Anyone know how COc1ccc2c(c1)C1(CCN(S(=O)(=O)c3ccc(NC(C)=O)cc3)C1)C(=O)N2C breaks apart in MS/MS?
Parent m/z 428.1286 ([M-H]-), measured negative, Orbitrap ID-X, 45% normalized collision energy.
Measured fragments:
149.0473		100
133.0526		73
386.1169		48
169.0194		25
122.0241		18
197.0142		14
371.0938		11
170.0276		9
